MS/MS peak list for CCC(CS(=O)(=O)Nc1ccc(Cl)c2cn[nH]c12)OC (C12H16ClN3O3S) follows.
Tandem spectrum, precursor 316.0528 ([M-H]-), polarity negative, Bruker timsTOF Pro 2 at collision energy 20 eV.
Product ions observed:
intense [above 30% of base peak]: [165.0099 284.0268 [C11H11ClN3O2S-]]
moderate [5-30%]: [228.9726 316.0532 [C12H15ClN3O3S-]]
CCS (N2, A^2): 166.4
